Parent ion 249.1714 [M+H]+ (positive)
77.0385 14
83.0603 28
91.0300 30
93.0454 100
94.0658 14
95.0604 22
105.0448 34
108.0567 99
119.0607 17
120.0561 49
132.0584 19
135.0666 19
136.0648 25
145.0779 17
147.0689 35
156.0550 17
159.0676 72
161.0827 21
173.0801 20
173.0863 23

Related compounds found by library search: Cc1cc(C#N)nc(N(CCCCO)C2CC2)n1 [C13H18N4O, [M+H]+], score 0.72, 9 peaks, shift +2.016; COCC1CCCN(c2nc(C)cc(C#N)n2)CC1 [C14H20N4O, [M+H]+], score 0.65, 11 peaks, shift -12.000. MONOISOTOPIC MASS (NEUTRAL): 248.1637. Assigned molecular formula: C13H20N4O. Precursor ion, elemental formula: C13H21N4O+. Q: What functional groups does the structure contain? alcohol; nitrile; pyrimidine. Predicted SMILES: CCCN(CC(C)(C)O)c1nc(C)cc(C#N)n1. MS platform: Bruker timsTOF Pro 2. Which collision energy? 60 eV. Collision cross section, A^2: 159.4.
